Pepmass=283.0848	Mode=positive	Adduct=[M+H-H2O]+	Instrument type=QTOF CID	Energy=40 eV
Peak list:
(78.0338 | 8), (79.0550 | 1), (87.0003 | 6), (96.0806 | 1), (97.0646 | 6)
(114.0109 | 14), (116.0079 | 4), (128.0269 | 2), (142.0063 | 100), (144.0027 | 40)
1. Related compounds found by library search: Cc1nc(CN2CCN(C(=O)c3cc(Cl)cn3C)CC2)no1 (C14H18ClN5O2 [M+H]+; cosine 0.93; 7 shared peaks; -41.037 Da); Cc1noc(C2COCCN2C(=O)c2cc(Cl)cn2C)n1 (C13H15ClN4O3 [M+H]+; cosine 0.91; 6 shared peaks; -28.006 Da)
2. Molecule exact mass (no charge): 300.0877
3. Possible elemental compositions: C13H17ClN2O4 (+1.3 ppm), C9H18F2N4OS2 (-3.1 ppm), C7H9F5N8 (+3.5 ppm), C14H18ClFN2S (+5.9 ppm); 49 CHNOPSFCl formulas within 10 ppm
4. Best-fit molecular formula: C13H17ClN2O4
5. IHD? 6
6. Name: 4-{[(4-chloro-1-methyl-1H-pyrrol-2-yl)formamido]methyl}oxane-4-carboxylic acid
7. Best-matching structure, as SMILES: Cn1cc(Cl)cc1C(=O)NCC1(C(=O)O)CCOCC1
